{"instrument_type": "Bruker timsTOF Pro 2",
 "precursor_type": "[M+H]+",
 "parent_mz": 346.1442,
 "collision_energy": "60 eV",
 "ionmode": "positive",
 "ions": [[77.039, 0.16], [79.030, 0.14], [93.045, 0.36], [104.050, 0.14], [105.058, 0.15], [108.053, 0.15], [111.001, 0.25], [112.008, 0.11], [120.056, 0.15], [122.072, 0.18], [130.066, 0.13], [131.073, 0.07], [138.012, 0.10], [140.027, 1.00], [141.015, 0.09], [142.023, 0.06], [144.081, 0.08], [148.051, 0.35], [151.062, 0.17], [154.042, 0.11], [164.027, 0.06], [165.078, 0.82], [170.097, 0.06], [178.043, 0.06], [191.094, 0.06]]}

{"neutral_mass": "345.1356", "precursor_ion": "C17H21ClN5O+", "fragments": "165.078 C7H9N4O+; 148.051 C7H6N3O+; 140.027 C7H7ClN+", "diagnostic_ions": "77.039 = phenyl", "formula": "C17H20ClN5O", "rdbe": "10", "groups": "amide, aniline nitrogen, benzene ring, piperidine, aryl chloride", "smiles": "NC(=O)c1ccc(N2CCCC(CNc3ccc(Cl)cc3)C2)nn1"}
